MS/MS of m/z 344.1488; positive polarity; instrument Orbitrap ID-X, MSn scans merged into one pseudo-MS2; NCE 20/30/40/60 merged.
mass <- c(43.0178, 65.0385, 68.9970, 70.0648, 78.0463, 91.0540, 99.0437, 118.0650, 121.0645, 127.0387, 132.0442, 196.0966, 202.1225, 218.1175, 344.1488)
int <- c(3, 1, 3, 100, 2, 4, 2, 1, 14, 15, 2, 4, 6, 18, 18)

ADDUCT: [M+H]+
CANDIDATE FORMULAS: C19H21NO5 (-1.3 ppm), C14H21F4NO4 (+2.5 ppm), C12H27ClN3O4P (-3.6 ppm), C20H25NS2 (-3.8 ppm), C14H24F3NO3S (-4.0 ppm); 26 CHNOPSFCl formulas within 5 ppm
FORMULA: C19H21NO5
PRECURSOR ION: C19H22NO5+
FRAGMENTS: 218.1175 C13H16NO2+; 202.1225 C13H16NO+; 196.0966 C10H14NO3+; 127.0387 C6H7O3+; 121.0645 C8H9O+; 91.0540 C7H7+; 70.0648 C4H8N+; 43.0178 C2H3O+
DIAGNOSTIC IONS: 91.0540 = benzyl/tropylium; 70.0648 = pyrrolinium (proline/pyrrolidine immonium)
GROUPS: amide, methoxy, benzene ring, pyrrolidine
SMILES: COc1cccc(CC(=O)N2CCC(Oc3cc(C)oc(=O)c3)C2)c1
